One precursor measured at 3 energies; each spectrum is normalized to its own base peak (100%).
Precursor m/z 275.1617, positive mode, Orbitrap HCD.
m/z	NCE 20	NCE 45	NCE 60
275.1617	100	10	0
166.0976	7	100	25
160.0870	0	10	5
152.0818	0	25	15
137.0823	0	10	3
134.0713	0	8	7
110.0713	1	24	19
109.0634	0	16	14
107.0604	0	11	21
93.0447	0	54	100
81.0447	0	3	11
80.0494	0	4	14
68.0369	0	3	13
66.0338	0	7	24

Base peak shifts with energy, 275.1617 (C13H19N6O+) first, then 93.0447 (C5H5N2+) at the top of the ramp.
How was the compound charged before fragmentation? [M+H]+. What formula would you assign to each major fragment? 166.0976 C8H12N3O+, 152.0818 C7H10N3O+, 137.0823 C6H9N4+, 110.0713 C5H8N3+, 109.0634 C5H7N3+, 107.0604 C6H7N2+, 93.0447 C5H5N2+, 81.0447 C4H5N2+. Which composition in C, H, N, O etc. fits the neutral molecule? C13H18N6O. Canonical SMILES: COCc1nc(C)cc(N2CC(c3n[nH]c(C)n3)C2)n1.
